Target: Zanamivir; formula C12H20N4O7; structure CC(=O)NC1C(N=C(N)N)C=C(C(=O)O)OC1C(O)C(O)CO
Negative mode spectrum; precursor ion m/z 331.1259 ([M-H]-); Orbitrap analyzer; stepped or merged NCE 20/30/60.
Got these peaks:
big peaks, over 30%: 58.029 [C2H4NO-], 126.055 [C6H8NO2-], 138.055 [C7H8NO2-], 168.066 [C8H10NO3-], 313.114 [C12H17N4O6-], 331.124 [C12H19N4O7-] | mid-size peaks, 5 to 30%: 41.998 [CNO-], 96.045 [C5H6NO-], 108.045 [C6H6NO-], 109.029 [C6H5O2-], 166.062 [C7H8N3O2-], 180.066 [C9H10NO3-]
